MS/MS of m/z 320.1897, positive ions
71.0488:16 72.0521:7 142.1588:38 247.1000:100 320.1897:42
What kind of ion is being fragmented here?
[M+H]+
Calculate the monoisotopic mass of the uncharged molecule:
319.1815
What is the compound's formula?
C18H26ClN3
Assigned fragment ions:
247.1000 C14H16ClN2+, 142.1588 C9H20N+
Which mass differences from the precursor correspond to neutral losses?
C4H11N (diethylamine) to 247.1000
Class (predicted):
Organoheterocyclic compounds > Quinolines and derivatives > Aminoquinolines and derivatives
What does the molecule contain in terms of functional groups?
tertiary amine; benzene ring; pyridine; aryl chloride
Assigned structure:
CCN(CC)CCCC(C)Nc1ccnc2cc(Cl)ccc12
What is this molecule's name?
Chloroquine
MS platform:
Orbitrap ID-X
CE:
NCE 20%
